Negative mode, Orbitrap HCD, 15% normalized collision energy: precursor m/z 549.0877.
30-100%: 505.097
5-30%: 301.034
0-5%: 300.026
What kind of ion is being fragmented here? [M-H]-
Best-fit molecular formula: C24H22O15
Write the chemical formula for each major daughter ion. 505.097 C23H21O13-; 301.034 C15H9O7-; 300.026 C15H8O7-
Observed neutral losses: CO2 (carbon dioxide) to 505.097
Identify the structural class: Phenylpropanoids and polyketides > Flavonoids > Flavonoid glycosides
NP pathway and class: Shikimates and Phenylpropanoids; Flavonoids; Flavonols
Can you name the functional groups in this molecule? carboxylic acid, ester, phenol, alcohol, glycoside, benzene ring
Compound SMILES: c1c(-c2oc3cc(O)cc(O)c3c(=O)c2OC2OC(COC(=O)CC(=O)O)C(O)C(O)C2O)ccc(O)c1O
Compound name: Quercetin 3-O-malonylglucoside
Reported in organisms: Morus alba
